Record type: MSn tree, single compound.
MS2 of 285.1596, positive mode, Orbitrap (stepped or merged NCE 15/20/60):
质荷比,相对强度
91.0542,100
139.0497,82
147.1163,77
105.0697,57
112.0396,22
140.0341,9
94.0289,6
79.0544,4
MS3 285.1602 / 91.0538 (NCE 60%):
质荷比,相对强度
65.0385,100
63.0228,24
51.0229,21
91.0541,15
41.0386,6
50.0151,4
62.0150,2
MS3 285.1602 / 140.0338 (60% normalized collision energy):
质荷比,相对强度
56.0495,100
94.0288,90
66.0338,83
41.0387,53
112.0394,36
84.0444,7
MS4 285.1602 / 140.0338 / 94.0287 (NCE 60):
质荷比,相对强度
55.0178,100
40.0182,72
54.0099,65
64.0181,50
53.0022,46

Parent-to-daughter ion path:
C17H21N2O2+, minus C10H14N2O2 gives C7H7+
adduct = [M+H]+
formula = C17H20N2O2
smiles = O=c1cccc(C(=O)NC(c2ccccc2)C(C)(C)C)[nH]1
